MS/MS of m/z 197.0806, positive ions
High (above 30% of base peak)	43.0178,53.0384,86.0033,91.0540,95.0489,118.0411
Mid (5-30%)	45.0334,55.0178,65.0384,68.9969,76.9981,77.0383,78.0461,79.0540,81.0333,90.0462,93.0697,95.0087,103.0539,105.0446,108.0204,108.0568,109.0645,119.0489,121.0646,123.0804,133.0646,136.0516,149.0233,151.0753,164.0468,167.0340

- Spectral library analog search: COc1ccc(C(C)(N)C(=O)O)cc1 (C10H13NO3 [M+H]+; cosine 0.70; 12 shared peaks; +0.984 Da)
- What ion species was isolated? [M+H]+
- Exact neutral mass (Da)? 196.0736
- Which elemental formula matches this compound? C10H12O4
- Is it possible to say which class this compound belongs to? Carbonyl compounds
- Substructures: ketone, phenol, methoxy, benzene ring
- What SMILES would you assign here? COc1cc(O)c(C(C)=O)c(OC)c1
- Any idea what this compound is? Xanthoxylin
- Detected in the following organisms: Croton nepetifolius, Sebastiania schottiana, Zanthoxylum piasezkii and 22 more
- MS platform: Orbitrap ID-X
- CE: 60% (normalized)
